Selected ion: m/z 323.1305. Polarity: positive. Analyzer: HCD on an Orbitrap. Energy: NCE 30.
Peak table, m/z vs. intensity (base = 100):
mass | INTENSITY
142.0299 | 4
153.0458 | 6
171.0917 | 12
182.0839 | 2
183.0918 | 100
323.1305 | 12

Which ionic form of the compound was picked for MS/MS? [M+H]+
Anyone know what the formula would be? C18H15FN4O
Candidate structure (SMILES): O=C(c1ccc(F)cn1)N1CCc2c(cnn2-c2ccccc2)C1
